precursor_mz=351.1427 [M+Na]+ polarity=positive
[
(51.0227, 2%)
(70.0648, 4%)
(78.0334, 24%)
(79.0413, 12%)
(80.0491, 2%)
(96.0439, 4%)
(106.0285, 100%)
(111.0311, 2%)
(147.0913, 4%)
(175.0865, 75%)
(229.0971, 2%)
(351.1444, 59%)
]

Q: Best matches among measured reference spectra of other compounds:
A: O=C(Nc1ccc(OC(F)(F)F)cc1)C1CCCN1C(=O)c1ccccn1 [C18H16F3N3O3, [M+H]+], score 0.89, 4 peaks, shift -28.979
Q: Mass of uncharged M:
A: 328.1535
Q: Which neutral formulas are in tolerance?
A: C17H20N4O3 (-0.2 ppm), C16H28Cl2F2 (-0.4 ppm), C13H24F3N2O2P (+2.2 ppm), C12H29ClN4S2 (+3.8 ppm); 22 CHNOPSFCl formulas within 5 ppm
Q: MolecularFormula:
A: C17H20N4O3
Q: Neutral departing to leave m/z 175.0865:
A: C7H9N2NaO2
Q: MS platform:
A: Orbitrap ID-X
Q: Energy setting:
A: merged NCE 20/30/60
